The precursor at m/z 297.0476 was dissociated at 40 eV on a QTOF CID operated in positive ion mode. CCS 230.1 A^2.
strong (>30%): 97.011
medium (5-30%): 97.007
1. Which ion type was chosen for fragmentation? [M+H]+
2. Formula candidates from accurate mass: C11H12N4O2S2 (+0.5 ppm), C19H8N2S (-1.7 ppm), C13H13ClN2O2S (+5.7 ppm), C18H13ClS (-7.9 ppm), C10H11ClF2N2O4 (+9.4 ppm); 68 CHNOPSFCl formulas within 10 ppm
3. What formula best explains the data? C11H12N4O2S2
4. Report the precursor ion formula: C11H13N4O2S2+
5. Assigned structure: C1C(C)OC(=O)C1Sc1nnnn1Cc1cccs1
6. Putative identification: 5-methyl-3-({1-[(thiophen-2-yl)methyl]-1H-1,2,3,4-tetrazol-5-yl}sulfanyl)oxolan-2-one
